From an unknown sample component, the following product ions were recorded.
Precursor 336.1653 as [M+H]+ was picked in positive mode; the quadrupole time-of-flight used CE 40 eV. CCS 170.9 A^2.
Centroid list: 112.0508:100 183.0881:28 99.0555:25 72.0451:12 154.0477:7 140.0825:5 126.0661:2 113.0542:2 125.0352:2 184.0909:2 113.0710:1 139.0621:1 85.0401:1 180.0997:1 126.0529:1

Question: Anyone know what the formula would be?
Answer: C13H20F3N5O2
Question: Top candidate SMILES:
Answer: Cn1cnn(CC(=O)N2CCN(CC(F)(F)F)CC2(C)C)c1=O
